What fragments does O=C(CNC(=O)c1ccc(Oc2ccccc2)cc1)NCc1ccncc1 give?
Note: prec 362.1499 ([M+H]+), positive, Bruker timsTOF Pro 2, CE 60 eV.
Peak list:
#ProductMz | Intensity | Ion
141.070 | 100 | C11H9+
115.055 | 54 | 
197.060 | 39 | C13H9O2+
169.065 | 6 | C12H9O+
168.057 | 5 | 
77.039 | 3 | C6H5+
108.069 | 3 | C6H8N2+
80.049 | 3 | C5H6N+
CCS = 200.8
